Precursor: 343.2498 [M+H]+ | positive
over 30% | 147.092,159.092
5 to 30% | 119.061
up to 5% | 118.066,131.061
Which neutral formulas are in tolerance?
C20H30N4O (+1.6 ppm), C17H31FN4O2 (-1.7 ppm), C20H38S2 (+3.0 ppm), C19H34O5 (+5.5 ppm), C20H35FOS (+9.5 ppm); 14 CHNOPSFCl formulas within 10 ppm
Anyone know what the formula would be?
C20H30N4O
Assigned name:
1-(4-{[(1-ethyl-1H-1,3-benzodiazol-2-yl)methyl]amino}piperidin-1-yl)-2,2-dimethylpropan-1-one
Which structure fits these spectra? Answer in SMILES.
CCn1c(CNC2CCN(C(=O)C(C)(C)C)CC2)nc2ccccc21
Instrument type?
Bruker timsTOF Pro 2
CE:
40 eV
Collision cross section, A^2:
183.9
